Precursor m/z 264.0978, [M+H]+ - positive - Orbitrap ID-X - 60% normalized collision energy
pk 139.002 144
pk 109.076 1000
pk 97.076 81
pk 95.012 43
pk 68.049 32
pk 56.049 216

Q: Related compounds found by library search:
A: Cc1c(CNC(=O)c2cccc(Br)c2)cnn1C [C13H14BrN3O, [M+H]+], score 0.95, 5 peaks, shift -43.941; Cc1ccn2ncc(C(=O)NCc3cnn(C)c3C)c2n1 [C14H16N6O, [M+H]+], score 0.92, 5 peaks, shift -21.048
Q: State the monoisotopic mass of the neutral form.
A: 263.0906
Q: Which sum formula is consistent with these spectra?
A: C12H13N3O4
Q: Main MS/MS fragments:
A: 139.002 C6H3O4+, 109.076 C6H9N2+, 97.076 C5H9N2+
Q: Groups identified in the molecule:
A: carboxylic acid, amide, furan, pyrazole
Q: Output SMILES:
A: c1nn(C)c(C)c1CNC(=O)c1ccc(C(=O)O)o1
